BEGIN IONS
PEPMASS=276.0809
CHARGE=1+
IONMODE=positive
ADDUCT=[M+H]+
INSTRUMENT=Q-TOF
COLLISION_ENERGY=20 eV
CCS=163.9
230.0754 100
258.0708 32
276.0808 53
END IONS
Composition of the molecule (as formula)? C13H13N3O2S
Detected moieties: carboxylic acid; thioether; benzene ring
Propose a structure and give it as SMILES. O=C(O)CSc1nc(-c2ccc3c(c2)CCC3)n[nH]1
